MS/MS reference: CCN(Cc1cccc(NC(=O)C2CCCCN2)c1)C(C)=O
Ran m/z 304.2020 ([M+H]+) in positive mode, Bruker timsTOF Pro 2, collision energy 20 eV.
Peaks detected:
84.0810=999 C5H10N+, 193.1340=52 C11H17N2O+, 217.1343=53 C13H17N2O+, 304.2021=409 C17H26N3O2+
